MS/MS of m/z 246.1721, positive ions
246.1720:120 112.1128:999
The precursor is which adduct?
[M+H]+
Determine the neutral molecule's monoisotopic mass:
245.1640
What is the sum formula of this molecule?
C13H19N5
Give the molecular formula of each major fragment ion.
112.1128 C7H14N+
2D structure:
CC1CC(N(C)c2nccc(C#N)n2)CCN1C
Instrument:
Bruker timsTOF Pro 2
Collision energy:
stepped 20/40/60 eV
CCS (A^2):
152.6
